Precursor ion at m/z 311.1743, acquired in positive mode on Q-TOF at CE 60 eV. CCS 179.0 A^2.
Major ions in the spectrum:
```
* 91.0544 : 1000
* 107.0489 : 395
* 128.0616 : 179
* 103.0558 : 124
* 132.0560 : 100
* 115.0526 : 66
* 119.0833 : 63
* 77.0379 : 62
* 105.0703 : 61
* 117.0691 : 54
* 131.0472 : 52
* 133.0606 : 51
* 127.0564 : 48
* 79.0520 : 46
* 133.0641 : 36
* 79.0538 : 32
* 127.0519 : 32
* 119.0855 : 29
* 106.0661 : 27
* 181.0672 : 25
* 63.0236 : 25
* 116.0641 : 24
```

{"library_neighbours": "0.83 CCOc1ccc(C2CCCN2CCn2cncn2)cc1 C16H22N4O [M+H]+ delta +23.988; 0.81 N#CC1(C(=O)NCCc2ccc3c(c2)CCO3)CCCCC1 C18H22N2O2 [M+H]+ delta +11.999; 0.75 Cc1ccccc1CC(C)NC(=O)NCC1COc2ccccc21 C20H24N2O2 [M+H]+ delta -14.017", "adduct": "[M+H]+", "candidate_formulas": "C12H19FN8O (+1.4 ppm), C13H27ClN2O4 (+3.5 ppm), C19H22N2O2 (-3.6 ppm), C12H27N2O5P (+4.1 ppm), C14H25F3N2S (-6.5 ppm); 25 CHNOPSFCl formulas within 10 ppm", "formula": "C19H22N2O2", "diagnostic_ions": "107.0489 = hydroxybenzyl; 91.0544 = benzyl/tropylium; 77.0379 = phenyl", "groups": "amide; tertiary amine; benzene ring", "smiles": "C=CCOc1ccc(CN(C)C(C(N)=O)c2ccccc2)cc1", "name": "2-[methyl({[4-(prop-2-en-1-yloxy)phenyl]methyl})amino]-2-phenylacetamide"}
